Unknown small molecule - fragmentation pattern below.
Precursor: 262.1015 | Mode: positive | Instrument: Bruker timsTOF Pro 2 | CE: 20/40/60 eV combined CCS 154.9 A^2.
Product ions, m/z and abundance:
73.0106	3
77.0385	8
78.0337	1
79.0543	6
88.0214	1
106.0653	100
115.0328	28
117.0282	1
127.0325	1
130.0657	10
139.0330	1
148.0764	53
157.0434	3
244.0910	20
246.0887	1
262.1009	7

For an [M+H]+ ion, the uncharged species has mass 262.1015 - 1.0073 = 261.0942 Da.
Of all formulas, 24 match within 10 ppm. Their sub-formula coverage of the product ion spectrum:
C10H16FN3O2S -1.9 ppm, 86%
C13H15N3OS +2.5 ppm, 99%
C15H16ClNO +8.4 ppm, 75%
C15H13F2NO -8.8 ppm, 75%
C14H16NO2P +9.0 ppm, 75%
The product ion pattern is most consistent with C13H15N3OS (mass error +2.5 ppm, RDBE 8).
Fragment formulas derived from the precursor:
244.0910 C13H14N3S+, loss of water (H2O)
148.0764 C9H10NO+, loss of C4H6N2S
130.0657 C9H8N+, loss of C4H8N2OS
115.0328 C4H7N2S+, loss of C9H9NO
106.0653 C7H8N+, loss of C6H8N2OS
Record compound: N-(2-{[(5-methyl-1,3-thiazol-2-yl)amino]methyl}phenyl)acetamide [C13H15N3OS] CC(=O)Nc1ccccc1CNc1ncc(C)s1
